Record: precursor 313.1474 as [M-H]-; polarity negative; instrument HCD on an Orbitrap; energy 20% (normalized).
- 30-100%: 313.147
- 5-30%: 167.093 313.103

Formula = C14H20F2N4O2
Smiles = O=C(C1CCC(F)(F)CC1)N1CCCC(c2nc(=O)[nH][nH]2)C1
